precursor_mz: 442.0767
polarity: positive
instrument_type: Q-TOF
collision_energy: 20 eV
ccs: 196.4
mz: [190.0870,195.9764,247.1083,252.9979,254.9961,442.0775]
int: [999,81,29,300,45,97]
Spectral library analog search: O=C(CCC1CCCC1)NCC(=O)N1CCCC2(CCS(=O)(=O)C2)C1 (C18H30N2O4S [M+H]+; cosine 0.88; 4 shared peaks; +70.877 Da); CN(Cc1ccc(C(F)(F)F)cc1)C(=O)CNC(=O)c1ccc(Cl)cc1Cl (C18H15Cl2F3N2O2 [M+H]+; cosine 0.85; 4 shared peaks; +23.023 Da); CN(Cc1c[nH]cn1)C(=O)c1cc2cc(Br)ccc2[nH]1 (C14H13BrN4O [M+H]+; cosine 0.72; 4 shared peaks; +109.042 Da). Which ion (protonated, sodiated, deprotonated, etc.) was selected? [M+H]+. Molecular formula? C21H20BrN3O3. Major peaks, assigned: 252.9979 C10H10BrN2O+; 195.9764 C8H7BrN+; 190.0870 C11H12NO2+. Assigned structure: CC(c1cccc(N2CCOC2=O)c1)N(C)C(=O)c1cc2cc(Br)ccc2[nH]1.
